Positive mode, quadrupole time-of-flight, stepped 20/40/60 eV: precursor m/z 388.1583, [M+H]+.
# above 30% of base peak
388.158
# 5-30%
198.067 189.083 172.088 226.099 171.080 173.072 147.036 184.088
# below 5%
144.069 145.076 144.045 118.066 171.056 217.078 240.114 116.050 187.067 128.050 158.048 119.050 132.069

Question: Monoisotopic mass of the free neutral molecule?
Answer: 387.1495
Question: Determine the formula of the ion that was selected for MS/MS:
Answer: C22H19FN5O+
Question: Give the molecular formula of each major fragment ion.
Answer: 226.099 C13H12N3O+; 198.067 C11H8N3O+; 189.083 C11H10FN2+
Question: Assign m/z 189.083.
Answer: C11H10FN2+
Question: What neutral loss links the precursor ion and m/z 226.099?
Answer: C9H7FN2
Question: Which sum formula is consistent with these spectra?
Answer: C22H18FN5O
Question: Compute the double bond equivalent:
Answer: 16
Question: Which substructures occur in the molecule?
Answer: amide, aniline nitrogen, nitrile, benzene ring, pyrrolidine, pyrimidine, aryl fluoride
Question: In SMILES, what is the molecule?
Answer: N#Cc1ccc(N2CCC(C(=O)Nc3ccc(-c4cncnc4)cc3)C2)c(F)c1
